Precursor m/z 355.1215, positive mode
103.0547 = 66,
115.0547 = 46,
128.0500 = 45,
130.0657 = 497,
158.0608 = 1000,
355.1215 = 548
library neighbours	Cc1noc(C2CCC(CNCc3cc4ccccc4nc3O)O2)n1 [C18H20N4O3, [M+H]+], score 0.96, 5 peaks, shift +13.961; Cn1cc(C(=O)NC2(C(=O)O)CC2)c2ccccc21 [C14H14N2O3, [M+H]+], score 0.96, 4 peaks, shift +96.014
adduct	[M+H]+
candidate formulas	C20H19ClN2O2 (+2.0 ppm), C12H24Cl2N6S (-5.1 ppm), C13H22O11 (-5.6 ppm), C10H22F3N2O6P (-7.2 ppm), C13H24ClN2O5P (+8.7 ppm); 94 CHNOPSFCl formulas within 10 ppm
formula	C20H19ClN2O2
fragments	158.0608 C10H8NO+; 130.0657 C9H8N+; 128.0500 C9H6N+; 115.0547 C9H7+; 103.0547 C8H7+
smiles	O=c1[nH]c2ccccc2cc1CN1CCOC(c2ccccc2Cl)C1
instrument	Bruker timsTOF Pro 2
collision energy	stepped 20/40/60 eV
ccs	181.9
